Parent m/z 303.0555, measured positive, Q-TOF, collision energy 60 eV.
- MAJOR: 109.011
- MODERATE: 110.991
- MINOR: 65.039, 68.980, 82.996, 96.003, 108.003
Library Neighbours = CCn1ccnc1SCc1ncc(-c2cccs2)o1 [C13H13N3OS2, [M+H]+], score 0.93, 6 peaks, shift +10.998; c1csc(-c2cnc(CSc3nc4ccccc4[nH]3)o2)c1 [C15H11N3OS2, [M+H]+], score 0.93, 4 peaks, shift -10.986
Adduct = [M+H]+
Formula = C13H10N4O3S
Smiles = O=[N+]([O-])c1cccnc1NCc1coc(-c2cccs2)n1
Name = 3-nitro-N-{[2-(thiophen-2-yl)-1,3-oxazol-4-yl]methyl}pyridin-2-amine
